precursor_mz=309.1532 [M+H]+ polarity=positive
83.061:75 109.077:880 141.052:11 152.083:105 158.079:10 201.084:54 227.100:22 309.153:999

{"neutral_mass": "308.1449", "formula": "C15H18F2N4O", "rdbe": "8", "groups": "urea, benzene ring, pyrazole, aryl fluoride", "smiles": "CC(NC(=O)NCCc1ccc(F)cc1F)c1cnn(C)c1", "instrument": "Bruker timsTOF Pro 2", "collision_energy": "20 eV", "ccs": "163.7"}
